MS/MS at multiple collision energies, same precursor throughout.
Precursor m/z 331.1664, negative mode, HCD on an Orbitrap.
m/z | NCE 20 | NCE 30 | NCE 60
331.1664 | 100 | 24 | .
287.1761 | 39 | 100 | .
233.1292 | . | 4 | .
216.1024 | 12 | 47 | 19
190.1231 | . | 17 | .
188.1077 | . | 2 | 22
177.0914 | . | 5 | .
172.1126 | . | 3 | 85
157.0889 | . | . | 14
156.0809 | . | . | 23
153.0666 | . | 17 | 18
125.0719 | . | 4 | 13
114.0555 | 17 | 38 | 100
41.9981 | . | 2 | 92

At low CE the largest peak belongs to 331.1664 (C18H23N2O4-); by high CE, 114.0555 (C5H8NO2-) is largest.
{"adduct": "[M-H]-", "fragments": "287.1761 C17H23N2O2-, 216.1024 C13H14NO2-, 190.1231 C12H16NO-, 188.1077 C12H14NO-, 172.1126 C12H14N-, 157.0889 C11H11N-, 156.0809 C11H10N-, 153.0666 C7H9N2O2-", "formula": "C18H24N2O4", "smiles": "CC(C)(C)c1ccc(C(=O)NCC(=O)NC(C(=O)O)C2CC2)cc1"}
